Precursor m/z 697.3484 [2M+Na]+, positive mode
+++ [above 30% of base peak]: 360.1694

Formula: C20H23N3O2
Rdbe: 11
Instrument: Bruker timsTOF Pro 2
Collision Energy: 40 eV
Ccs: 258.9
